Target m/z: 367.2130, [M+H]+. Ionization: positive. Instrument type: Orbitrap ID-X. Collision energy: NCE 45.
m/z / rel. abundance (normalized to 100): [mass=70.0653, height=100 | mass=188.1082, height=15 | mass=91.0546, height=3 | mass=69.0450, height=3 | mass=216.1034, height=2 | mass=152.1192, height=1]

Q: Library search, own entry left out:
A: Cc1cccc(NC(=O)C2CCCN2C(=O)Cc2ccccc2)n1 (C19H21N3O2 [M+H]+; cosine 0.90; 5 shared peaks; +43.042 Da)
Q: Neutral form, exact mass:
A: 366.2056
Q: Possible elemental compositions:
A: C21H26N4O2 (+0.4 ppm), C11H24F2N10O2 (+1.5 ppm), C16H29F3N4S (-2.1 ppm); 22 CHNOPSFCl formulas within 5 ppm
Q: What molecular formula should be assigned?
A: C21H26N4O2
Q: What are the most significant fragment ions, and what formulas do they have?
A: 91.0546 C7H7+; 70.0653 C4H8N+
Q: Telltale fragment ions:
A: 91.0546 = benzyl/tropylium, 70.0653 = pyrrolinium (proline/pyrrolidine immonium)
Q: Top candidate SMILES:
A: O=C(C1CCCN1C(=O)Cc1ccccc1)N1CCC(n2ccnc2)CC1
